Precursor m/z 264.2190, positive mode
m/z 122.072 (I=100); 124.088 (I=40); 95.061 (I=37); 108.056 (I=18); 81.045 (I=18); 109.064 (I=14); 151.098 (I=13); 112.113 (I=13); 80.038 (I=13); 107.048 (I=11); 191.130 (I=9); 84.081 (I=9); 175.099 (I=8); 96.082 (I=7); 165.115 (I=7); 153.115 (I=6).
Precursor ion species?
[M+H]+
Formulas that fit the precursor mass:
C11H26FN5O (-1.6 ppm), C14H25N5 (+2.8 ppm), C13H30ClN3 (-4.2 ppm), C13H29NO4 (+7.8 ppm)
Chemical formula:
C14H25N5
Determine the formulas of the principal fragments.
124.088 C6H10N3+; 122.072 C6H8N3+; 109.064 C5H7N3+; 108.056 C5H6N3+; 81.045 C4H5N2+
Please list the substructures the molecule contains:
tertiary amine, piperidine, pyrimidine
Structure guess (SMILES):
CN1CCCC(CN(C)c2ccnc(N(C)C)n2)C1
Instrument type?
Bruker timsTOF Pro 2
Collision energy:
60 eV
Collision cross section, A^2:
163.0
